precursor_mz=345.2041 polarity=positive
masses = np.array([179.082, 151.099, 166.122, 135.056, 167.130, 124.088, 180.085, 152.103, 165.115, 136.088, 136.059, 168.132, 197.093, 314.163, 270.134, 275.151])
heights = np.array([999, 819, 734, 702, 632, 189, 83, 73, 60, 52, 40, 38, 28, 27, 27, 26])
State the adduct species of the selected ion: [M+H]+
Monoisotopic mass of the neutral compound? 344.1961
What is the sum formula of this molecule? C17H24N6O2
State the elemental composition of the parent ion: C17H25N6O2+
What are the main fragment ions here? 179.082 C9H11N2O2+; 167.130 C8H15N4+; 151.099 C7H11N4+; 135.056 C7H7N2O+; 124.088 C6H10N3+
Unsaturation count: 9
Please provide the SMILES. CC1Cc2c(C(=O)N(C)Cc3ccnc(N(C)C)n3)n[nH]c2C(C)O1
Instrument: Bruker timsTOF Pro 2
Energy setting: 40 eV
Collision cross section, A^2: 191.4
